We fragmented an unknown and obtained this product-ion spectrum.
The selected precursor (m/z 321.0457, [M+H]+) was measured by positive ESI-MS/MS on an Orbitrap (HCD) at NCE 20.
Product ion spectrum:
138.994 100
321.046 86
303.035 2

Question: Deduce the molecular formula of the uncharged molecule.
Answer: C15H13ClN2O2S
Question: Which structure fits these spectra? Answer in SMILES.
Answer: c1(Cl)ccc(C(=O)CSc2nc(=O)[nH]c3c2CCC3)cc1
